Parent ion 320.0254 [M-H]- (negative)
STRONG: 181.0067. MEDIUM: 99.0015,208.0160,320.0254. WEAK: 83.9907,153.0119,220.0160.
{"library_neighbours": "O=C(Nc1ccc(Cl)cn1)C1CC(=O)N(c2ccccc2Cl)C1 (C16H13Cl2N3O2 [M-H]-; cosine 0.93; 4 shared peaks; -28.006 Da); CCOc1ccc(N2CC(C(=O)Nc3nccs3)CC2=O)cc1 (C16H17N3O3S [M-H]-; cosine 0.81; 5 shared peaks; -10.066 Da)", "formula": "C14H12ClN3O2S", "precursor_ion": "C14H11ClN3O2S-", "smiles": "O=C(Nc1nccs1)C1CC(=O)N(c2cccc(Cl)c2)C1", "instrument": "Orbitrap ID-X", "collision_energy": "NCE 30%"}
